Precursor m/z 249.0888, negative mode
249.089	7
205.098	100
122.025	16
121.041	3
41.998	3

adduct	[M-H]-
formula	C12H14N2O4
fragments	205.098 C11H13N2O2-, 122.025 C6H4NO2-
neutral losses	CO2 (carbon dioxide) to 205.098
diagnostic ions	41.998 = cyanate
name	4-{[(oxolan-2-yl)methyl]carbamoyl}pyridine-2-carboxylic acid
smiles	O=C(NCC1CCCO1)c1ccnc(C(=O)O)c1
instrument	Orbitrap ID-X
collision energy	30% (normalized)
